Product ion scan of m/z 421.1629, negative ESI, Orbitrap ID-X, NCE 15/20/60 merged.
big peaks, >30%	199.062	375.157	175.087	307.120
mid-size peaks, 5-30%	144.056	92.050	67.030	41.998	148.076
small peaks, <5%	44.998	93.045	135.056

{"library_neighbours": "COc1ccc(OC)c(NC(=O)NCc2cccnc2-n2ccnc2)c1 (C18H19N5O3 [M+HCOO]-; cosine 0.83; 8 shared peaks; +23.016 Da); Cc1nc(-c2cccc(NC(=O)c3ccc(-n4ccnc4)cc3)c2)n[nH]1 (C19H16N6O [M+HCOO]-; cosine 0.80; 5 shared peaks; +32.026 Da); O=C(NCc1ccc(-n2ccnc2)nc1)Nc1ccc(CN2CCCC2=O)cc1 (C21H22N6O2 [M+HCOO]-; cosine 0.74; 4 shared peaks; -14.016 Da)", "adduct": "[M+HCOO]-", "formula": "C20H20N6O2", "diagnostic_ions": "41.998 = cyanate", "smiles": "O=C(NCc1cccnc1-n1ccnc1)Nc1cccc(C(=O)NC2CC2)c1"}
